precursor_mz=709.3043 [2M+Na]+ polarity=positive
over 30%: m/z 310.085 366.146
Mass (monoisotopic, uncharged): 343.1566. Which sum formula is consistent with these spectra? C15H25N3O4S. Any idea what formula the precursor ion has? C30H50N6NaO8S2+. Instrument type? Bruker timsTOF Pro 2. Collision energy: 20/40/60 eV combined. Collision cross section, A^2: 249.9.
